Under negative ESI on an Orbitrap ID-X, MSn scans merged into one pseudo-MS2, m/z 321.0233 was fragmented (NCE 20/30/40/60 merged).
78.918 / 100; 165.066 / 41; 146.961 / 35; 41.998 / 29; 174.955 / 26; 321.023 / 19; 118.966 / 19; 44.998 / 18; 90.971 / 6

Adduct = [M-H]-
Formula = C14H15BrN2O2
Diagnostic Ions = 78.918 = bromide; 41.998 = cyanate
Smiles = Cn1cccc1C(O)CNC(=O)c1ccccc1Br
